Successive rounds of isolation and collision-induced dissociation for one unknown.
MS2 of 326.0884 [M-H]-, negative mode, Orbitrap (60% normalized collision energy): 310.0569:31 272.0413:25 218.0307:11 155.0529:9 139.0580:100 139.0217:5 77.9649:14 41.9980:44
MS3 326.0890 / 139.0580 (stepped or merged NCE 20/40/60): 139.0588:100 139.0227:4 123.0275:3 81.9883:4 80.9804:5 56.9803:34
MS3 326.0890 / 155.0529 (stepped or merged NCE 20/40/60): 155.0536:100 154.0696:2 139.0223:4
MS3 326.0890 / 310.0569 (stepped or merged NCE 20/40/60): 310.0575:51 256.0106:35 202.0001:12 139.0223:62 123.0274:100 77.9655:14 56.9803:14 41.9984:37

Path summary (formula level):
C15H20NO3S2-, minus C7H9NO3S gives C8H11S-
C15H20NO3S2-, minus CH4 gives C14H16NO3S2-
- Predicted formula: C15H21NO3S2
- Inferred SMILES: CC(C)(C)c1ccc(S(=O)(=O)NC(=O)C2CC=CCC2)s1
